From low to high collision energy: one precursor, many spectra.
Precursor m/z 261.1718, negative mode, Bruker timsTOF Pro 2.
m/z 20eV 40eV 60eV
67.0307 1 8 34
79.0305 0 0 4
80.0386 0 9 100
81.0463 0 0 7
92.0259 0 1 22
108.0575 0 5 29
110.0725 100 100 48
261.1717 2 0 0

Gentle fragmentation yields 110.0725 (C5H8N3-) as the main ion, while stronger fragmentation makes 80.0386 (C4H4N2-) the main ion.
Question: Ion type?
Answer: [M-H]-
Question: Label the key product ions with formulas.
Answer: 110.0725 C5H8N3-; 108.0575 C5H6N3-; 92.0259 C4H2N3-; 80.0386 C4H4N2-; 67.0307 C3H3N2-
Question: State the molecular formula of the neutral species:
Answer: C14H22N4O
Question: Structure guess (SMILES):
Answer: CN(Cc1cc[nH]n1)C(=O)NCC1(C2CC2)CCC1
